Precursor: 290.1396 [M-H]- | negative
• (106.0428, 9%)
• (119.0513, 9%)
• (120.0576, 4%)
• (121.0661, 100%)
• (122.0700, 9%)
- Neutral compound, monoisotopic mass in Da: 291.1471
- Possible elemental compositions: C16H21NO4 (-0.6 ppm), C10H22N5O3P (+2.9 ppm), C13H22FNO5 (-4.5 ppm), C14H26FNS2 (-7.5 ppm); 16 CHNOPSFCl formulas within 10 ppm
- State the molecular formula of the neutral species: C16H21NO4
- Molecular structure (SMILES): C1(C(=O)O)CCN(C(=O)CCOc2cccc(C)c2C)C1
- Instrument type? Bruker timsTOF Pro 2
- Collision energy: 60 eV
- Collision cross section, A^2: 175.8
